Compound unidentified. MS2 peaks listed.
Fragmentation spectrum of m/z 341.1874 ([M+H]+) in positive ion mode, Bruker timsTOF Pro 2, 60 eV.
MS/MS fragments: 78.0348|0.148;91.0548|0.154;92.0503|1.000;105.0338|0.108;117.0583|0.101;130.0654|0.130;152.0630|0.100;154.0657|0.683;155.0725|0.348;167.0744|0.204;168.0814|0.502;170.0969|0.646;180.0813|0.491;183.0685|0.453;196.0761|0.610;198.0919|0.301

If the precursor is [M+H]+, then M = 341.1874 - 1.0073 = 340.1801 Da.
Mass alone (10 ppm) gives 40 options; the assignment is C20H24N2O3, error +4.2 ppm, RDBE 10.
Interpreting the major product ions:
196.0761 C13H10NO+, loss of C7H15NO2
170.0969 C12H12N+, loss of C8H13NO3
168.0814 C12H10N+, loss of C8H15NO3
154.0657 C11H8N+, loss of C9H17NO3
92.0503 C6H6N+, loss of C14H19NO3
Fragmentation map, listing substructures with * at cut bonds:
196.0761 *Cc1cccc(OCc2ccccn2)c1
92.0503 *Cc1ccccn1
This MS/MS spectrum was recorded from c1ccc(COc2cccc(CN3CCOCC34CCOC4)c2)nc1, which has the formula C20H24N2O3.
